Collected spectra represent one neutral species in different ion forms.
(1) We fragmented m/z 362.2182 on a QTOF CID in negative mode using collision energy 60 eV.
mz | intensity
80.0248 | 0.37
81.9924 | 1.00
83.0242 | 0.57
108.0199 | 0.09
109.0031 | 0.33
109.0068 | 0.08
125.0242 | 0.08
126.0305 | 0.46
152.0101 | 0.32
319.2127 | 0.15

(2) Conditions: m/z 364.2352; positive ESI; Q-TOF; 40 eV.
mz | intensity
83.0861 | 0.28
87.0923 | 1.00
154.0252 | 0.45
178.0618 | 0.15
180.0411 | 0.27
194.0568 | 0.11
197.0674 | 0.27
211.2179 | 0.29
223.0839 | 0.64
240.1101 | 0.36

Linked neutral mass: 363.2255 from 362.2182 as [M-H]-, 363.2279 from 364.2352 as [M+H]+
Formula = C18H29N5O3
Fragments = from the [M+H]+ precursor, 240.1101 C9H14N5O3+; 223.0839 C9H11N4O3+; 211.2179 C13H27N2+; 154.0252 C5H4N3O3+; 87.0923 C4H11N2+
Smiles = CC(C)C1CCC(N2CCN(C(=O)c3[nH]c(=O)[nH]c(=O)c3N)CC2)CC1
